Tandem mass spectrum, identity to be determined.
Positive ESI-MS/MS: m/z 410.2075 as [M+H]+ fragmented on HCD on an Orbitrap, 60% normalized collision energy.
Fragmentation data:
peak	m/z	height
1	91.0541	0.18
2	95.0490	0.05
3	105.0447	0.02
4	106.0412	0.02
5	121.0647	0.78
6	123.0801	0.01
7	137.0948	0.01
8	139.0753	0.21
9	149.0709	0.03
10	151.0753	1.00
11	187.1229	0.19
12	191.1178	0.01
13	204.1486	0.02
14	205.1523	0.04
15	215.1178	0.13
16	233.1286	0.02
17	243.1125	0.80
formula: C23H27N3O4
class: Amino acids, peptides, and analogues
name: N-[(2,4-DIMETHOXYPHENYL)METHYL]-5-METHYL-6-OXO-5H,6H,6AH,7H,8H,9H,10H-PYRIDO[1,2-A]QUINOXALINE-3-CARBOXAMIDE
smiles: COc1ccc(CNC(=O)c2ccc3c(c2)N(C)C(=O)C2CCCCN32)c(OC)c1
